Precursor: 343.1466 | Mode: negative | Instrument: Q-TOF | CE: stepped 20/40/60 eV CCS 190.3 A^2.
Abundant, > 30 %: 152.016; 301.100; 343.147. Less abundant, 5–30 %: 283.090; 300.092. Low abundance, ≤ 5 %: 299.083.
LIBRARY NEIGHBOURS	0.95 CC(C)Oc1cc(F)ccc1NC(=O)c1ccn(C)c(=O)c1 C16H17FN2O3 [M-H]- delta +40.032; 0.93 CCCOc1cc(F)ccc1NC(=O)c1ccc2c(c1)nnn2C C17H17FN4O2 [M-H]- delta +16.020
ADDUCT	[M-H]-
FORMULA	C19H21FN2O3
SMILES	C(=O)(Nc1cc(F)ccc1OC(C)C)c1ccc(CNC(C)=O)cc1
NAME	4-(acetamidomethyl)-N-[5-fluoro-2-(propan-2-yloxy)phenyl]benzamide
